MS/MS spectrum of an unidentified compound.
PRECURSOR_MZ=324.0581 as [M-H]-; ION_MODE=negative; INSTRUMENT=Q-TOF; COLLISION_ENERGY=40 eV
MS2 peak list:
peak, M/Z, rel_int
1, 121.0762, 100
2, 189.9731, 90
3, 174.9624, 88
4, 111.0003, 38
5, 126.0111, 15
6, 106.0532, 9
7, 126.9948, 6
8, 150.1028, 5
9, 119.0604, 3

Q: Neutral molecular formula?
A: C14H16ClN3O2S
Q: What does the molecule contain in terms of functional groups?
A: sulfonamide; benzene ring; piperidine; imidazole; aryl chloride
Q: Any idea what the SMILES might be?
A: Clc1cccc(S(=O)(=O)N2CCC(c3ncc[nH]3)CC2)c1
